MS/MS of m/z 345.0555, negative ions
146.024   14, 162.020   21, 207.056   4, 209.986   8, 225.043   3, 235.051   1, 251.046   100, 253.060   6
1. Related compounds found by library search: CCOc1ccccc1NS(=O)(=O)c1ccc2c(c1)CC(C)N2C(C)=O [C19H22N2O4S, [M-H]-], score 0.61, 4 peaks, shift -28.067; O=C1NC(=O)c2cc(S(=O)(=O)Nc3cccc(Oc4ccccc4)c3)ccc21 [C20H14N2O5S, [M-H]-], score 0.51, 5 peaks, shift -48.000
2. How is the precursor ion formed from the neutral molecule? [M-H]-
3. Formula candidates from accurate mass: C16H14N2O5S (+1.3 ppm), C11H12ClF5N4O (+2.3 ppm), C12H5F3N10 (-6.6 ppm), C9H16F5O6P (+6.7 ppm), C22H7FN4 (-7.8 ppm); 121 CHNOPSFCl formulas within 10 ppm
4. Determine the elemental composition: C16H14N2O5S
5. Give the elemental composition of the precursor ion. C16H13N2O5S-
6. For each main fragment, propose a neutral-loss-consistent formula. 209.986 C8H4NO4S-; 146.024 C8H4NO2-
7. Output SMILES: CCOc1ccccc1NS(=O)(=O)c1ccc2c(c1)C(=O)NC2=O
8. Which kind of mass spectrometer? Bruker timsTOF Pro 2
9. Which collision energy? 40 eV
10. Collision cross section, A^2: 175.1
